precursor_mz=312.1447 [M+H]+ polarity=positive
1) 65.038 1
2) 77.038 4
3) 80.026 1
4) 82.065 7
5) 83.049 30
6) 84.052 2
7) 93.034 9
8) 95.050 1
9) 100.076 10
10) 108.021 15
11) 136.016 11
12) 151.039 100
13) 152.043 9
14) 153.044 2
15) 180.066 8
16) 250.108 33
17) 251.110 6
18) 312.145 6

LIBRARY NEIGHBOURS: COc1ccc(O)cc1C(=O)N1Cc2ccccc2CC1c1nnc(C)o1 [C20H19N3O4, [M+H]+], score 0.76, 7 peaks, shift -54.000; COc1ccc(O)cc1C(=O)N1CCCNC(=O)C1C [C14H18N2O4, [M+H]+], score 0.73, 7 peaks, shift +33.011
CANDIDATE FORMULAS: C15H21NO6 (+1.7 ppm), C13H23F2NO3S (+2.4 ppm), C12H25NO6S (-9.1 ppm), C13H20F3NO4 (+9.6 ppm); 26 CHNOPSFCl formulas within 10 ppm
FORMULA: C15H21NO6
FRAGMENTS: 250.108 C13H16NO4+; 180.066 C9H10NO3+; 151.039 C8H7O3+; 108.021 C6H4O2+; 100.076 C5H10NO+; 93.034 C6H5O+; 83.049 C5H7O+; 82.065 C5H8N+
SMILES: COc1cccc(C(=O)NCC2(OCCO)CCOC2)c1O
INSTRUMENT: Bruker timsTOF Pro 2
COLLISION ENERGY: stepped 20/40/60 eV
CCS: 170.4
